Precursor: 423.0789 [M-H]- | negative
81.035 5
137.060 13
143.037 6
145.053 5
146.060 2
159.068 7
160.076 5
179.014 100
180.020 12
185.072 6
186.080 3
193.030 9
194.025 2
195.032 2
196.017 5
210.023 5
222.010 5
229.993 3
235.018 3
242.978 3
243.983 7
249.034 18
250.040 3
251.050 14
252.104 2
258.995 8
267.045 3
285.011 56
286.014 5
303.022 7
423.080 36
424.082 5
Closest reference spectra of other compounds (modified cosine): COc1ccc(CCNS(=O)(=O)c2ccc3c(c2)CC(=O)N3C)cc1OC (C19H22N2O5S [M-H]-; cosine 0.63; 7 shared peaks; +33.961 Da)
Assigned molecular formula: C19H21ClN2O5S
RDBE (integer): 10
Which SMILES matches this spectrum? CCc1ccc(C2COCCN2S(=O)(=O)c2cc3c(cc2Cl)CCC(=O)N3)o1
Instrument: Bruker timsTOF Pro 2
Energy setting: 40 eV
Collision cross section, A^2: 191.1
